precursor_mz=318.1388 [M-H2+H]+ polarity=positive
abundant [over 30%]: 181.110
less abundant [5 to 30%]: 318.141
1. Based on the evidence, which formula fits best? C15H21N5OS
2. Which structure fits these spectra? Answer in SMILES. Cc1nn(C)cc1NC(=O)NCCN1CCc2sccc2C1
3. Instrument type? Bruker timsTOF Pro 2
4. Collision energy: 20 eV
5. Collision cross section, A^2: 174.1
